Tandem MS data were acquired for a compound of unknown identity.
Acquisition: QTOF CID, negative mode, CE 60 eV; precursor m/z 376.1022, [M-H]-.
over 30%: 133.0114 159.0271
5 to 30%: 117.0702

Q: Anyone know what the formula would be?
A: C22H19NO3S
Q: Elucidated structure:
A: O=C(O)C1CN(C(=O)c2sccc2-c2ccccc2)CC1c1ccccc1
Q: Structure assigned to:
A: (3S,4R)-4-phenyl-1-(3-phenylthiophene-2-carbonyl)pyrrolidine-3-carboxylic acid
